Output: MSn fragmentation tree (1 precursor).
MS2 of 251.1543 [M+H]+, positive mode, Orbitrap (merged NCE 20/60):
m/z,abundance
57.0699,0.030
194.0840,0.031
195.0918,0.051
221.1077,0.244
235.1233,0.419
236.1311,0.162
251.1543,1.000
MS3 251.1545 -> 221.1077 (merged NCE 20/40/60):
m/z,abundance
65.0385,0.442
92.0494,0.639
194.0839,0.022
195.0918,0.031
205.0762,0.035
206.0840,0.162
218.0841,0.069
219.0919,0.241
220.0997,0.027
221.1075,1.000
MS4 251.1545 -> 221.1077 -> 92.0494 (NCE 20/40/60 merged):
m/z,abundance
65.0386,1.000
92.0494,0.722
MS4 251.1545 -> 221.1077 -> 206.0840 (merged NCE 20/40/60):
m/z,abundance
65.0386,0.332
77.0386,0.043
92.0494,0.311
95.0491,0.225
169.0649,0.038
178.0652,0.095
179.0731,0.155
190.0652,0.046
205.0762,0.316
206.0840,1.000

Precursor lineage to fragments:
C17H19N2+ -(C2H6)-> C15H13N2+ -(CH3)-> C14H10N2+
Q: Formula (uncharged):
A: C17H18N2
Q: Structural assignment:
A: c1cccc2nc(-c3ccc(C(C)(C)C)cc3)[nH]c12
